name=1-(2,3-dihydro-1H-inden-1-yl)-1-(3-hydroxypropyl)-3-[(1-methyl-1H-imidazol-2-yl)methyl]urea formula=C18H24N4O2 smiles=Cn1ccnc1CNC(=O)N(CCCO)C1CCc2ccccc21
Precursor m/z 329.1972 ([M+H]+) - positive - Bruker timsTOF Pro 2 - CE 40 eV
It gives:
strong (>30%): 95.0610 [C5H7N2+] 117.0704 [C9H9+] 138.0667 [C6H8N3O+]
medium (5-30%): 115.0550 [C9H7+] 112.0875 [C5H10N3+]
weak (<5%): 76.0766 [C3H10NO+] 91.0550 [C7H7+]
CCS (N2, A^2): 180.1
